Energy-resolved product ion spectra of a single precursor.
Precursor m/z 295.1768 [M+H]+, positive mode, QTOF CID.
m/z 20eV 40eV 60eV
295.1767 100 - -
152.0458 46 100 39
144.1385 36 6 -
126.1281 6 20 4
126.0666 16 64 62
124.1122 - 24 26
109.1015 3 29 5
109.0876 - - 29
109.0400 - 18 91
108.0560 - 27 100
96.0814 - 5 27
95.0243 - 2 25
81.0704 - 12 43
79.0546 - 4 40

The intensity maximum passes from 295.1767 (C14H23N4O3+) at low energy to 108.0560 (C5H6N3+) at high energy.
List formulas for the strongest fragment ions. 152.0458 C6H6N3O2+; 144.1385 C8H18NO+; 126.1281 C8H16N+; 126.0666 C5H8N3O+; 124.1122 C8H14N+; 109.1015 C8H13+; 109.0876 C7H11N+; 109.0400 C5H5N2O+
Molecular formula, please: C14H22N4O3
Propose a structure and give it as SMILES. COc1nccc(NC(=O)N2CCC(O)CC(C)(C)C2)n1
